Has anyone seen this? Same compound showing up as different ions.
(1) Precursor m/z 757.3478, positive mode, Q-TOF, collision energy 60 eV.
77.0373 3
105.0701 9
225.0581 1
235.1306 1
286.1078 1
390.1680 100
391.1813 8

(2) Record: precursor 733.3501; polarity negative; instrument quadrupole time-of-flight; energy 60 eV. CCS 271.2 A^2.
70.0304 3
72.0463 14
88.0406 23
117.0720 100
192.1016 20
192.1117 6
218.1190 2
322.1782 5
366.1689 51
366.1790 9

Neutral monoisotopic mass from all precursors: 367.1793 from 757.3478 as [2M+Na]+; 367.1787 from 733.3501 as [2M-H]-.
- Proposed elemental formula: C22H25NO4
- Annotate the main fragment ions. from the [2M+Na]+ precursor, 390.1680 C22H25NNaO4+; 105.0701 C8H9+
- Name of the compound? (3S,4R)-1-{2-[(2-methylphenyl)methoxy]propanoyl}-4-phenylpyrrolidine-3-carboxylic acid
- Structure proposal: Cc1ccccc1COC(C)C(=O)N1CC(C(=O)O)C(c2ccccc2)C1
